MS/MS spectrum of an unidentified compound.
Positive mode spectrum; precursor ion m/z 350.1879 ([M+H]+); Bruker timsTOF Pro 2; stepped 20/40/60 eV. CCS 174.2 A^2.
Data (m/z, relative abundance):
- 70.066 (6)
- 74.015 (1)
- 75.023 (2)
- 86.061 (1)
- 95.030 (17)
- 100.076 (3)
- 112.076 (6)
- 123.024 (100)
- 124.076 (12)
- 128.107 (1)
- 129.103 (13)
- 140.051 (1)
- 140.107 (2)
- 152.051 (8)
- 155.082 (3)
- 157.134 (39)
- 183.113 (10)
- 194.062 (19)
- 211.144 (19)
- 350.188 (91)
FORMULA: C18H24FN3O3
SMILES: O=C(NCCC(=O)N1CCC(N2CCOCC2)C1)c1ccc(F)cc1
